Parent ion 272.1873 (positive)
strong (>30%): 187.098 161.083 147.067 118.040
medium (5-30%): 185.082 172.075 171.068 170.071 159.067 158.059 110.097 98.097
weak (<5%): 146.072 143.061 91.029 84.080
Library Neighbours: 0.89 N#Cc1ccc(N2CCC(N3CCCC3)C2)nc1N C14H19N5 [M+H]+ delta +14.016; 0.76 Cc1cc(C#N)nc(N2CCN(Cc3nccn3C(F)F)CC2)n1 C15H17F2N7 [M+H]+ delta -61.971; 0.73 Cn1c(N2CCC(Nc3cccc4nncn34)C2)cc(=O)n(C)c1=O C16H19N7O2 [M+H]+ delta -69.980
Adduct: [M+H]+
Formula: C15H21N5
Smiles: N#Cc1ccc(N2CCC(N3CCCCC3)C2)nc1N
Instrument: Bruker timsTOF Pro 2
Collision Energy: 40 eV
Ccs: 163.4
